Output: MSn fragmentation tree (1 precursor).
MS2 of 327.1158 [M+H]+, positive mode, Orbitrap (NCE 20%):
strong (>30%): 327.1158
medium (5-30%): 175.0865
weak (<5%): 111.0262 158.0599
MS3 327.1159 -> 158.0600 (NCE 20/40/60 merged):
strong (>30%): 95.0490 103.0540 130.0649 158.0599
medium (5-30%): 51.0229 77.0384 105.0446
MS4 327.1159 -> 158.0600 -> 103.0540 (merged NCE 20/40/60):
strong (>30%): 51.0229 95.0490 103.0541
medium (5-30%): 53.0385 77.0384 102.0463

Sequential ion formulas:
C18H19N2O2S+ -(C8H11NOS)-> C10H8NO+ -(C2HNO)-> C8H7+
{"formula": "C18H18N2O2S", "smiles": "Cc1ccsc1CCC(=O)NCc1cncc(-c2ccoc2)c1"}
